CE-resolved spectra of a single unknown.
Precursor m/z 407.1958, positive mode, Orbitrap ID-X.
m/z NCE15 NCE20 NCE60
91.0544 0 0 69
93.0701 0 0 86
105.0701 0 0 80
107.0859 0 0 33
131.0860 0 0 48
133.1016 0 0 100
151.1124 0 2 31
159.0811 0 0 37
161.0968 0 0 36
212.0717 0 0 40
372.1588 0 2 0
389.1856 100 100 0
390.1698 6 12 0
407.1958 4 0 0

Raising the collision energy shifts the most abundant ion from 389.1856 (C24H25N2O3+) to 133.1016 (C10H13+).
Q: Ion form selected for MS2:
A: [M+H]+
Q: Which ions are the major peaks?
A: 390.1698 C24H24NO4+; 389.1856 C24H25N2O3+; 212.0717 C13H10NO2+; 161.0968 C11H13O+; 159.0811 C11H11O+; 151.1124 C10H15O+; 133.1016 C10H13+; 131.0860 C10H11+
Q: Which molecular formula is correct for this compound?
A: C24H26N2O4
Q: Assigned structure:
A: NC(=O)c1cccc(Oc2ccc(NC(=O)C34CC5CC(CC(O)(C5)C3)C4)cc2)c1
